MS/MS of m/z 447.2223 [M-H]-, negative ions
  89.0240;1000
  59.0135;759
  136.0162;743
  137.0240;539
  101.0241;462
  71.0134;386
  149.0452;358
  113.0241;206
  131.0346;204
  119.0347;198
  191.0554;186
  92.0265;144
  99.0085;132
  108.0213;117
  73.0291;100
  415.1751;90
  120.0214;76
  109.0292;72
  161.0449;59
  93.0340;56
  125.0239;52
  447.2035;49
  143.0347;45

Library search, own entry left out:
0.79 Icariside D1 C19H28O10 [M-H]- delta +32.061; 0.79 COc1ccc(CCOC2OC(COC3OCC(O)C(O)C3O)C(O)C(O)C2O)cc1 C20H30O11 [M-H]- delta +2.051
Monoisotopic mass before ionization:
448.2308
Formulas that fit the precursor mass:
C16H37ClN4O8 (-0.9 ppm), C21H36O10 (-2.8 ppm), C18H31ClF2N8O (+4.1 ppm); 72 CHNOPSFCl formulas within 5 ppm
Provide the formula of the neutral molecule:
C21H36O10
Interpreted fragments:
149.0452 C5H9O5-, 137.0240 C7H5O3-, 136.0162 C7H4O3-, 113.0241 C5H5O3-, 101.0241 C4H5O3-, 89.0240 C3H5O3-, 71.0134 C3H3O2-, 59.0135 C2H3O2-
Likely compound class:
Lipids and lipid-like molecules > Prenol lipids > Terpene glycosides
What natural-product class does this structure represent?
Terpenoids; Monoterpenoids
Putative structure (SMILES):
CC(C)=CCCC(C)=CCOC1OC(COC2OCC(O)(CO)C2O)C(O)C(O)C1O
Known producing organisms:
Hypoxis obtusa, Hypoxis acuminata
Which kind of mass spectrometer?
Orbitrap ID-X
CE:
NCE 30
